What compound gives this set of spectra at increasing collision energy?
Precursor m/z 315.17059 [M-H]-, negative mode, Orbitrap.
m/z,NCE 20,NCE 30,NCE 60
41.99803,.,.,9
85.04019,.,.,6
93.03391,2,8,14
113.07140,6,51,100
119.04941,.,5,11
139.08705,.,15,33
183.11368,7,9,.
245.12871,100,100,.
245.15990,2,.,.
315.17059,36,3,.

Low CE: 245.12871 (C14H17N2O2-) most intense. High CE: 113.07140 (C5H9N2O-) most intense.
Question: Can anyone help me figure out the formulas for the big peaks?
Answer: 245.12871 C14H17N2O2-; 139.08705 C7H11N2O-; 119.04941 C8H7O-; 113.07140 C5H9N2O-; 93.03391 C6H5O-
Question: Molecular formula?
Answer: C18H24N2O3
Question: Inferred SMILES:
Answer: CCCC(=O)N1CCCC1C(=O)NC1COc2ccccc2C1
